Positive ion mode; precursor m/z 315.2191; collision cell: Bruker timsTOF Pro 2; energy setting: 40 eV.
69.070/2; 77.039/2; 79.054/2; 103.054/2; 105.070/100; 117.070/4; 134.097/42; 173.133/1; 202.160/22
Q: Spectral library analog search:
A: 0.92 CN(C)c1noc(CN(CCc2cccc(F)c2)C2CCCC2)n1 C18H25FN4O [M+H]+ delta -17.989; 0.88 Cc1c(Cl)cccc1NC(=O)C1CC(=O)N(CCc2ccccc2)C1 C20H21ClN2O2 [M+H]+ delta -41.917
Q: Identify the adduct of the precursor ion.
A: [M+H]+
Q: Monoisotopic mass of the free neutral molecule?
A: 314.2107
Q: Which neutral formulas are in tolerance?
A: C16H31N2O2P (-1.6 ppm), C17H31ClN2O (-2.1 ppm), C18H26N4O (+3.7 ppm), C13H26F4N4 (+7.8 ppm); 13 CHNOPSFCl formulas within 10 ppm
Q: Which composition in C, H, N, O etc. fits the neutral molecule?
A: C18H26N4O
Q: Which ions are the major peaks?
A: 202.160 C14H20N+; 134.097 C9H12N+; 105.070 C8H9+
Q: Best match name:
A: 5-{[cyclopentyl(2-phenylethyl)amino]methyl}-N,N-dimethyl-1,2,4-oxadiazol-3-amine
Q: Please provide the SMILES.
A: CN(C)c1noc(CN(CCc2ccccc2)C2CCCC2)n1
